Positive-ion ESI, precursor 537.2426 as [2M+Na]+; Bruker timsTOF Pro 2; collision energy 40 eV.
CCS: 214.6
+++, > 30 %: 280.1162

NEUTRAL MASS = 257.1263
FORMULA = C12H19NO5
FRAGMENTS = 280.1162 C12H19NNaO5+
